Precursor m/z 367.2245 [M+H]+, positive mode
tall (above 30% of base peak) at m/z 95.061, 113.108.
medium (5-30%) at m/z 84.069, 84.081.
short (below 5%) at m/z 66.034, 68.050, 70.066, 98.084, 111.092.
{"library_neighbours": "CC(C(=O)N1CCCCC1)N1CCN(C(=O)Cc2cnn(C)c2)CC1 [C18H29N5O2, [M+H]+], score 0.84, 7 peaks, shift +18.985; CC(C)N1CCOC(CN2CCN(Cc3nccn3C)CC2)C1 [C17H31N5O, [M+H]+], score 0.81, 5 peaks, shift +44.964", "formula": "C20H26N6O", "fragments": "113.108 C6H13N2+; 95.061 C5H7N2+; 84.081 C5H10N+; 84.069 C4H8N2+; 70.066 C4H8N+; 68.050 C4H6N+", "smiles": "Cc1ccc(-c2noc(C(C)N3CCN(Cc4c[nH]nc4C)CC3)n2)cc1", "instrument": "Bruker timsTOF Pro 2", "collision_energy": "60 eV", "ccs": "193.4"}
